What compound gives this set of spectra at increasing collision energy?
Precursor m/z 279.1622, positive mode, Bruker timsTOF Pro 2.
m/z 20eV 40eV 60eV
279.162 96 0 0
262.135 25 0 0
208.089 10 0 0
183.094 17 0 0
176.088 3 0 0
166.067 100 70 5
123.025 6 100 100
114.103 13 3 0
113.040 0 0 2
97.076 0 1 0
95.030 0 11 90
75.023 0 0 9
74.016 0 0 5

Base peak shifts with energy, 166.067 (C9H9FNO+) first, then 123.025 (C7H4FO+) at the top of the ramp.
Precursor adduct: [M+H]+. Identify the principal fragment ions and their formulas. 262.135 C14H17FN3O+, 166.067 C9H9FNO+, 123.025 C7H4FO+, 114.103 C5H12N3+, 95.030 C6H4F+. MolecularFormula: C14H19FN4O. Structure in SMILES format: C=C(C)CNC(N)=NCCNC(=O)c1ccc(F)cc1.
